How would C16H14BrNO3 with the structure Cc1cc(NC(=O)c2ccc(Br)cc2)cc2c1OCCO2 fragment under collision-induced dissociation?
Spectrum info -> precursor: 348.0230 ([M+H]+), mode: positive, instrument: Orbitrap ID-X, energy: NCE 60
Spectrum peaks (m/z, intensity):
94.041=3, 123.044=3, 152.047=2, 164.070=9, 167.070=2, 172.960=7, 182.944=100
